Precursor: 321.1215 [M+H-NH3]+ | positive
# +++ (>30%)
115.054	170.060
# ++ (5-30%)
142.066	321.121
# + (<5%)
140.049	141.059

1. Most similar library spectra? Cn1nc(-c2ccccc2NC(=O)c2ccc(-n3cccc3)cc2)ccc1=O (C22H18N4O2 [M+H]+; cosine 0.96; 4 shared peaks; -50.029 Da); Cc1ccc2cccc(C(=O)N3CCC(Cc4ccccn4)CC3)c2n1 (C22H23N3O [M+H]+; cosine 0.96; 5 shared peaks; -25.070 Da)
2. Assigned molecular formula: C17H18F3N3O
3. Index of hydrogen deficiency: 9
4. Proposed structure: Cc1ccc2cccc(C(=O)N3CC(N)CCC3C(F)(F)F)c2n1
5. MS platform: Bruker timsTOF Pro 2
6. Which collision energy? stepped 20/40/60 eV
7. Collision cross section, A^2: 167.2
